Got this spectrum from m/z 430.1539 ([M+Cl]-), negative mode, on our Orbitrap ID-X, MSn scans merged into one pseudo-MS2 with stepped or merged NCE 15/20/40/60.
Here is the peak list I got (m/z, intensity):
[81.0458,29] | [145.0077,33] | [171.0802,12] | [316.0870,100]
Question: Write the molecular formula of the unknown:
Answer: C22H25N3O4
Question: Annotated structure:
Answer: O=C(NC1CCN(C(=O)c2ccoc2)CC1)C1CCCN1C(=O)c1ccccc1
